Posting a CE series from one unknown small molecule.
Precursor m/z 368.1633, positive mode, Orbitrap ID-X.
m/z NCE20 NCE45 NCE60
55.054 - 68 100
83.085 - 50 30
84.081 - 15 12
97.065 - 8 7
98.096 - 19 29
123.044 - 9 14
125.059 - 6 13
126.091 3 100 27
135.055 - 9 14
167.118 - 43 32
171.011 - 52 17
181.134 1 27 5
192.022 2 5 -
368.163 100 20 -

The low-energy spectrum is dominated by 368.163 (C17H26N3O4S+), the high-energy spectrum by 55.054 (C4H7+).
ADDUCT: [M+H]+
FORMULA: C17H25N3O4S
SMILES: COc1ccc(S(=O)(=O)N2CC(NC(=O)N3CCC(C)CC3)C2)cc1
